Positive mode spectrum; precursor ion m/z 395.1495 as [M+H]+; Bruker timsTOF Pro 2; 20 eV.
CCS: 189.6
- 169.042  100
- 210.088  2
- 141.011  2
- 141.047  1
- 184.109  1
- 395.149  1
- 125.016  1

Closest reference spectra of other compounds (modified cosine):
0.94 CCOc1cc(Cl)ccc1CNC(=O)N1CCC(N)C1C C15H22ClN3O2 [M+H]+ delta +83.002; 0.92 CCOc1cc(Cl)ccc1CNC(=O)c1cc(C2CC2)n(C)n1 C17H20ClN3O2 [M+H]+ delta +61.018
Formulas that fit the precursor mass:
C18H23ClN4O4 (+3.7 ppm), C17H27ClO8 (+7.0 ppm), C15H25Cl2FN6O (-7.3 ppm); 147 CHNOPSFCl formulas within 10 ppm
Best-fit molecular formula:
C18H23ClN4O4
What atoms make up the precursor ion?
C18H24ClN4O4+
Interpreted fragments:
169.042 C9H10ClO+
Notes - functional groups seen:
urea, benzene ring, morpholine, aryl chloride
What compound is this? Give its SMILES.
CCOc1cc(Cl)ccc1CNC(=O)N1CC(C)OC(c2nc(C)no2)C1
